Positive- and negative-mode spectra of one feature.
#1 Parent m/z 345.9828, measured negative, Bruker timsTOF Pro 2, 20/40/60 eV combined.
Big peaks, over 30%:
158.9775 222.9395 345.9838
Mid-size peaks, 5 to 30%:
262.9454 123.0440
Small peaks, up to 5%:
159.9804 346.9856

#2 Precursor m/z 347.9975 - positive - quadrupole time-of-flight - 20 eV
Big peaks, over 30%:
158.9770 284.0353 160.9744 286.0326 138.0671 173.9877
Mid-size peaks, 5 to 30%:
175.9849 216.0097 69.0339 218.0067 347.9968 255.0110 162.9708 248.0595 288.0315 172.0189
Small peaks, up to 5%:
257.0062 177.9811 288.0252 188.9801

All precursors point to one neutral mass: 346.9901 from 345.9828 as [M-H]-, 346.9902 from 347.9975 as [M+H]+.
1. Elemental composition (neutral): C12H11Cl2N3O3S
2. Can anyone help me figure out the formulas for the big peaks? from the [M+H]+ precursor, 158.9770 C7H5Cl2+
3. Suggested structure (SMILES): O=S(=O)(Cc1ccc(Cl)c(Cl)c1)Nc1noc(C2CC2)n1
